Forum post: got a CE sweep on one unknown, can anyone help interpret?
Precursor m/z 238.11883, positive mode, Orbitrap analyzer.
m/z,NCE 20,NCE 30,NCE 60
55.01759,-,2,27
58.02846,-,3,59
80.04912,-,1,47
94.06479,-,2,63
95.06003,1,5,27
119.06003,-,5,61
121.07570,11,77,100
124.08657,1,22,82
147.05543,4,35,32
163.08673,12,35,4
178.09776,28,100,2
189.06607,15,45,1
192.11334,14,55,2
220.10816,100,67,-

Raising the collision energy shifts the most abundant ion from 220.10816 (C11H14N3O2+) to 121.07570 (C7H9N2+).
Adduct: [M+H]+
Fragments: 220.10816 C11H14N3O2+; 192.11334 C10H14N3O+; 189.06607 C10H9N2O2+; 178.09776 C9H12N3O+; 163.08673 C9H11N2O+; 147.05543 C8H7N2O+; 124.08657 C6H10N3+; 121.07570 C7H9N2+
Formula: C11H15N3O3
Smiles: CN1C(=O)CCC(C(=O)O)C1c1cnn(C)c1
Name: 1-methyl-2-(1-methyl-1H-pyrazol-4-yl)-6-oxopiperidine-3-carboxylic acid
